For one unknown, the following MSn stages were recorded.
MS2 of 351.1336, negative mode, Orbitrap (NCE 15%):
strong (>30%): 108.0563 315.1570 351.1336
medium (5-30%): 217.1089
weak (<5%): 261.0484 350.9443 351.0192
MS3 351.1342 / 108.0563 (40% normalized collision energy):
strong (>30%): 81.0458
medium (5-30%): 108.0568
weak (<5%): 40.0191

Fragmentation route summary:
C15H20ClN6O2-, minus C10H14ClN3O2 gives C5H6N3-
Adduct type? [M+Cl]-. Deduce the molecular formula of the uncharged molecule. C15H20N6O2. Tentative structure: C(=O)(Nc1cnc(C)nc1)NC1CCCC1Oc1cnn(C)c1.
